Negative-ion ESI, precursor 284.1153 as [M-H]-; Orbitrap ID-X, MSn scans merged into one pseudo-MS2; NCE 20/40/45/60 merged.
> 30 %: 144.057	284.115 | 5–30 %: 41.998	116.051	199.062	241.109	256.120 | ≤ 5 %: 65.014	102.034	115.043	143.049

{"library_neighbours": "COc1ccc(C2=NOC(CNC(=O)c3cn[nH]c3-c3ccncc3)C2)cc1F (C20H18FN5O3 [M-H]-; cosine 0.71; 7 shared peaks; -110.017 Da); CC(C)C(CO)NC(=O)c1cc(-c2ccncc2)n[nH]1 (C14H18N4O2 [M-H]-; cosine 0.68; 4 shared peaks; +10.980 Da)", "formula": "C14H15N5O2", "fragments": "256.120 C13H14N5O-, 241.109 C13H13N4O-, 199.062 C10H7N4O-, 144.057 C8H6N3-, 41.998 CNO-", "smiles": "O=C1CN(C(=O)c2cn[nH]c2-c2ccncc2)CCCN1"}
